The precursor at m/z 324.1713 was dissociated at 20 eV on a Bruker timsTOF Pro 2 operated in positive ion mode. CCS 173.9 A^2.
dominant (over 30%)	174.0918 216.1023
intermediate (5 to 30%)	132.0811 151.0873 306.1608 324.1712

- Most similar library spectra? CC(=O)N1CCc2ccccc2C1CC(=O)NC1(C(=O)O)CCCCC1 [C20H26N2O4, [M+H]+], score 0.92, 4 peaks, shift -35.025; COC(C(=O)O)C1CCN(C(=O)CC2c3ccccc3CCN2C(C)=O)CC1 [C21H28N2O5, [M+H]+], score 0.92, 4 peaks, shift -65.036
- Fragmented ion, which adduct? [M+H]+
- Neutral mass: 323.1634
- Identify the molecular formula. C19H21N3O2
- Substructures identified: amide; benzene ring; pyridine
- Propose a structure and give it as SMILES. CC(=O)N1CCc2ccccc2C1CC(=O)NCc1ccccn1
- Identify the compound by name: 2-(2-acetyl-1,2,3,4-tetrahydroisoquinolin-1-yl)-N-[(pyridin-2-yl)methyl]acetamide
